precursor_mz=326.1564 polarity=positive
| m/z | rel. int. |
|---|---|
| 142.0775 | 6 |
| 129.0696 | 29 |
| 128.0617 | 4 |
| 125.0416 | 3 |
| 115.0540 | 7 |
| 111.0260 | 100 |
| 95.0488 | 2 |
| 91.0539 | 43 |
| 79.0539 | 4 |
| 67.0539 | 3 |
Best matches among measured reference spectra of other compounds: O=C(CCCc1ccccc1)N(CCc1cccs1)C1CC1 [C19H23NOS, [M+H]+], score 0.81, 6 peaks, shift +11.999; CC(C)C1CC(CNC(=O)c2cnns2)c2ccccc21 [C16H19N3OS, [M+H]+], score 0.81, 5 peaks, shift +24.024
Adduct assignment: [M+H]+
Formula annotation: C20H23NOS
Which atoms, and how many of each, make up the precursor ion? C20H24NOS+
Enter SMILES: Cc1ccsc1CCC(=O)N1CC2(CC(c3ccccc3)C2)C1
Instrument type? Orbitrap ID-X
Collision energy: 60% (normalized)
